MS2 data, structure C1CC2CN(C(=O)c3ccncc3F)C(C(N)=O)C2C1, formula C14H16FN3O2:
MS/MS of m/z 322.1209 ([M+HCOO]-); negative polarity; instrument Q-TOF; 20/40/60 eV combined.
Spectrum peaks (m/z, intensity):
103.0304|5 / 157.0767|6 / 160.0524|5 / 185.0349|3 / 185.1112|6 / 210.1020|5 / 213.1028|23 / 238.1003|5 / 256.1090|100
Ion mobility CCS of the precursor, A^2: 167.6
